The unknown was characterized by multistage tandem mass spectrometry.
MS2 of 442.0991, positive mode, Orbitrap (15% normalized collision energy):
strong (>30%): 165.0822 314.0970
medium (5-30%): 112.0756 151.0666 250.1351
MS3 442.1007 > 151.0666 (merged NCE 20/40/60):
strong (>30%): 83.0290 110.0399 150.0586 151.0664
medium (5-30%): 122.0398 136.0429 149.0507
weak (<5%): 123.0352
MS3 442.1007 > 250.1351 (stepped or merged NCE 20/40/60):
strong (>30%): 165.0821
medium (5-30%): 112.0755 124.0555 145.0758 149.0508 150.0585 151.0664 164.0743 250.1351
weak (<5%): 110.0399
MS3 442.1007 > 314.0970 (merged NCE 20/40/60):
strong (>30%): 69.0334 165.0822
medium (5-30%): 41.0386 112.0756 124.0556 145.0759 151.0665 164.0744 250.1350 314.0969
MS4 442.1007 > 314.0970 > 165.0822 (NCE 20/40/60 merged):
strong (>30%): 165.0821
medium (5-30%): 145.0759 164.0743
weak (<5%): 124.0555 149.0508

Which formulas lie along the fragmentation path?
C19H22ClFN3O4S+ -(C11H14ClNO4S)-> C8H8FN2+
C19H22ClFN3O4S+ -(C6H5ClO3S)-> C13H17FN3O+
C19H22ClFN3O4S+ -(C6H5ClO)-> C13H17FN3O3S+ -(C4H7NO3S)-> C9H10FN2+
How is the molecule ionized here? [M+H]+. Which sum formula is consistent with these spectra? C19H21ClFN3O4S. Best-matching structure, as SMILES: CN1c2ccc(F)cc2N(CCNC(=O)C(C)(C)Oc2ccc(Cl)cc2)S1(=O)=O.
